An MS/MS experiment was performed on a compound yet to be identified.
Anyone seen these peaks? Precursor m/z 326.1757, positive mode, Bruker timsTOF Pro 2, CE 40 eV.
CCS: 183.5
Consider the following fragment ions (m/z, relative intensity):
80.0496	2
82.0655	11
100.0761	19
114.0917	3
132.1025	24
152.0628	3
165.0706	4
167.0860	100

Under [M+H]+, neutral M equals 326.1757 - 1.0073 = 325.1684 Da.
29 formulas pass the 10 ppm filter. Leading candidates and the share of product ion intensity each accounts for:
C11H25FN5O3P +1.6 ppm, 98%
C20H23NO3 +1.9 ppm, 100%
C10H21F2N7O3 +3.2 ppm, 98%
C12H27N3O5S +3.9 ppm, 95%
C11H28N5O2PS -5.3 ppm, 96%
Consensus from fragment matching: C20H23NO3 (+1.9 ppm error, RDBE 10).
Fragment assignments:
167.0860 C13H11+, loss of C7H13NO3
165.0706 C13H9+, loss of C7H15NO3
132.1025 C6H14NO2+, loss of C14H10O
100.0761 C5H10NO+, loss of C15H14O2
82.0655 C5H8N+, loss of C15H16O3
Assign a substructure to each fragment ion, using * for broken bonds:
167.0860 *Cc1ccc(-c2ccccc2)cc1
165.0706 *Cc1ccc(-c2ccccc2)cc1
132.1025 *N1CC(OC)CC1CO
Final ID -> COC1CC(CO)N(C(=O)Cc2ccc(-c3ccccc3)cc2)C1 | C20H23NO3
